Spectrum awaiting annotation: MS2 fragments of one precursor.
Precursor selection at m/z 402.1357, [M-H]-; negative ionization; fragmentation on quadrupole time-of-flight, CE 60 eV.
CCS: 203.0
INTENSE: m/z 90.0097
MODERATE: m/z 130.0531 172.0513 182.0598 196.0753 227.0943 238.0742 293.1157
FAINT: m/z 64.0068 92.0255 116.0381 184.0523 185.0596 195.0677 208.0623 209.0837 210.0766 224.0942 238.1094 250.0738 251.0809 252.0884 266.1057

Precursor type [M-H]-; M(neutral) = 402.1357 + 1.0073 = 403.1430 Da.
formula_candidates=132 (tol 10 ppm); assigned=C17H21N7O3S; error=+0.8 ppm; rdbe=11
Fragment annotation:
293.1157 C15H13N6O-, loss of C2H7NO2S
238.0742 C12H8N5O-, loss of C5H12N2O2S
227.0943 C12H11N4O-, loss of C5H9N3O2S
209.0837 C12H9N4-, loss of C5H11N3O3S
195.0677 C11H7N4-, loss of C6H13N3O3S
90.0097 C4N3-, loss of C13H20N4O3S
Substructure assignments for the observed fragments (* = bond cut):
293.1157 *N1CCN(C(=O)c2ccc(-n3ncc(C#N)c3N)cc2)CC1
90.0097 *c1c(C#N)cnn1*
Top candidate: 4-[4-(5-amino-4-cyano-1H-pyrazol-1-yl)benzoyl]-N,N-dimethylpiperazine-1-sulfonamide, C17H21N7O3S, SMILES CN(C)S(=O)(=O)N1CCN(C(=O)c2ccc(-n3ncc(C#N)c3N)cc2)CC1
